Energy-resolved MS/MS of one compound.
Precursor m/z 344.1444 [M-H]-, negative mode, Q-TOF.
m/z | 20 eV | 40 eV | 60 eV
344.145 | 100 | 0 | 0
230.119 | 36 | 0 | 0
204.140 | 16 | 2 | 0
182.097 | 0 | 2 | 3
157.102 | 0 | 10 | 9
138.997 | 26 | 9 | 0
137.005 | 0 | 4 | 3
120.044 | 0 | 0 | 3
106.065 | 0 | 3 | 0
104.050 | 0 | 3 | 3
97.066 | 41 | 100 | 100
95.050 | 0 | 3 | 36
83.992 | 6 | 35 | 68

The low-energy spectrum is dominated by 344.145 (C18H22N3O2S-), the high-energy spectrum by 97.066 (C6H9O-).
1. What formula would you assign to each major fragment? 230.119 C14H16NO2-; 204.140 C13H18NO-; 157.102 C12H13-; 138.997 C5H3N2OS-; 97.066 C6H9O-; 83.992 C3H2NS-
2. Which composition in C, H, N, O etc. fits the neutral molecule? C18H23N3O2S
3. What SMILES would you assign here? O=C(NCc1nccs1)NC(c1ccccc1)C1(CO)CCCC1
